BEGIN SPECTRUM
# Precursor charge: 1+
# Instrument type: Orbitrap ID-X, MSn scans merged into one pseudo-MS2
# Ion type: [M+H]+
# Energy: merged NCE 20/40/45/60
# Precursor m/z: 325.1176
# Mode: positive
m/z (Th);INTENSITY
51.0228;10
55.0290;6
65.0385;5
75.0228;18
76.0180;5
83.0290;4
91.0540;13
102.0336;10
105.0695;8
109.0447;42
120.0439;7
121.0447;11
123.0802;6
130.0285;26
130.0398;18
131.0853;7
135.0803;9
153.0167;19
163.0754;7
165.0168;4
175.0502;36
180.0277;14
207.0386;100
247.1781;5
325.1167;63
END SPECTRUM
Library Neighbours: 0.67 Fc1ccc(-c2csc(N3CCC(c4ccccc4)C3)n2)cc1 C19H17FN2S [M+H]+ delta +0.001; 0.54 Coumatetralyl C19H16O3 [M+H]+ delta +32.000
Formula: C18H16N2O4
Precursor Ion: C18H17N2O4+
Groups: amide; imide; benzene ring
Name: 2-(3,5-dimethylphenoxy)-N-(1,3-dioxo-1,3-dihydro-2H-isoindol-2-yl)acetamide
Smiles: Cc1cc(C)cc(OCC(=O)NN2C(=O)c3ccccc3C2=O)c1
